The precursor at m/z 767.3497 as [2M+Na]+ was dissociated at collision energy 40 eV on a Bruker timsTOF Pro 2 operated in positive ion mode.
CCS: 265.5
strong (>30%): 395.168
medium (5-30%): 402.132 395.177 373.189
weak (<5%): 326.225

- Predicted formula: C19H24N4O4
- Assign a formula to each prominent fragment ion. 395.168 C19H24N4NaO4+
